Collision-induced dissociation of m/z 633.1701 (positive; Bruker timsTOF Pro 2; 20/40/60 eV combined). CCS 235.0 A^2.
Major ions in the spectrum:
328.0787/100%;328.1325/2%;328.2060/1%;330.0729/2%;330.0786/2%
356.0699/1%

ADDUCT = [2M+Na]+
NEUTRAL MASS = 305.0897
FORMULA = C13H17F2NO3S
PRECURSOR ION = C26H34F4N2NaO6S2+
RDBE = 5
